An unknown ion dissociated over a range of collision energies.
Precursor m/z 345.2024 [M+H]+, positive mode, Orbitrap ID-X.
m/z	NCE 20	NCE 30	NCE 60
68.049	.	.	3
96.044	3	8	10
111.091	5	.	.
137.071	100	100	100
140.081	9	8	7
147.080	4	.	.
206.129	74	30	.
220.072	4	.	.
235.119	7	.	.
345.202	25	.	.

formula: C17H24N6O2
smiles: Cc1nn(C)c(C)c1C(=O)N1CCC(Oc2ccc(N(C)C)nn2)C1
